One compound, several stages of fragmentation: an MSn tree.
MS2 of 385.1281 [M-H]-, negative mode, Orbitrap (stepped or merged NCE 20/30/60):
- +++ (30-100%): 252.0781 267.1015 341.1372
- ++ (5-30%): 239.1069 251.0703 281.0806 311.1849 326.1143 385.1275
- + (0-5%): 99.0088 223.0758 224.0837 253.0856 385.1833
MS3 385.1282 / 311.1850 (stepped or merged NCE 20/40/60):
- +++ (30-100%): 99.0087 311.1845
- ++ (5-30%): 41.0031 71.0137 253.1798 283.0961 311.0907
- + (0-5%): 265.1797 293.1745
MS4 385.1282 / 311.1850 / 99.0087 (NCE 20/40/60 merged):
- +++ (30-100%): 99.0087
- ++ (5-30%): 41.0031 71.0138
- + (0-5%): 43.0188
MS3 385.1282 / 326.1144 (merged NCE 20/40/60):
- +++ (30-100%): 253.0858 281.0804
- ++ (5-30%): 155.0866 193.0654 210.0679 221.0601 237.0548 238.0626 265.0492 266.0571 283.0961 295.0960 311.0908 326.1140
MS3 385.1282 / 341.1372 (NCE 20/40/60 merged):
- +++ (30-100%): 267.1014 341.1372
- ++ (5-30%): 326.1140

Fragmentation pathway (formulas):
C21H21O7-, minus C2H3O2 gives C19H18O5-
C21H21O7-, minus CO2 gives C20H21O5-
Give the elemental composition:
C21H22O7
SMILES:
COCC1OC(=O)c2coc3c2C1(C)C1=C(C3=O)C2CCC(=O)C2(C)CC1O
